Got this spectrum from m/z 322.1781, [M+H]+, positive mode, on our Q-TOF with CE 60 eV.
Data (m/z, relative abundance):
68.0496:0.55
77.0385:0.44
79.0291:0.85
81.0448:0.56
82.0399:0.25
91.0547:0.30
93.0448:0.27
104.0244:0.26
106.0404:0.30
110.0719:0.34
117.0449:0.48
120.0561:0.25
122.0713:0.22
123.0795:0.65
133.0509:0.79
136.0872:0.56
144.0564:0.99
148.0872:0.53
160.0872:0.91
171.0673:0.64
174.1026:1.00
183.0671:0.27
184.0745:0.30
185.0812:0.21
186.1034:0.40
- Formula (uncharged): C17H19N7
- Please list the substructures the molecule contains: aniline nitrogen; nitrile; pyrrolidine
- SMILES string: N#Cc1nccnc1N1CC(c2nc(C3CC3)n[nH]2)C(C2CC2)C1
